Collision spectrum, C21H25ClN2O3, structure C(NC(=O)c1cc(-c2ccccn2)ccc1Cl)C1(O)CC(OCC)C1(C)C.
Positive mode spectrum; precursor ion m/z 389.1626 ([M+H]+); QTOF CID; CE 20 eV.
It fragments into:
#1 93.070|29 C7H9+
#2 110.097|159 C7H12N+
#3 111.081|78 C7H11O+
#4 139.112|93 C9H15O+
#5 216.022|999 C12H7ClNO+
#6 233.049|421 C12H10ClN2O+
#7 262.064|108
#8 271.064|110 C15H12ClN2O+
#9 325.111|428 C19H18ClN2O+
#10 343.122|67 C19H20ClN2O2+
#11 371.153|176 C21H24ClN2O2+
#12 389.164|216 C21H26ClN2O3+
